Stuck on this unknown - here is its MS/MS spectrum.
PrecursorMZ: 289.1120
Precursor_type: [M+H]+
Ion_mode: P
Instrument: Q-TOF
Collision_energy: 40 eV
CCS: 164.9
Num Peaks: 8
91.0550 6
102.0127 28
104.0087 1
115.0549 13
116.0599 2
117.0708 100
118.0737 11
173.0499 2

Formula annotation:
C14H16N4OS
Name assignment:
2-[(2,3-dihydro-1H-inden-1-yl)(methyl)amino]-N-(1,3,4-thiadiazol-2-yl)acetamide
Canonical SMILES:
CN(CC(=O)Nc1nncs1)C1CCc2ccccc21
